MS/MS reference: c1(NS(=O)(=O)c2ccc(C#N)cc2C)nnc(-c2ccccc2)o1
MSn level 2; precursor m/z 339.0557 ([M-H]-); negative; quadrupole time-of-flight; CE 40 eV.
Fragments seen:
abundant at m/z 116.0505 [C8H6N-] 220.0185 [C9H6N3O2S-].
less abundant at m/z 132.0454 156.0572 180.0127 [C8H6NO2S-].
Ion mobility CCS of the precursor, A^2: 177.4
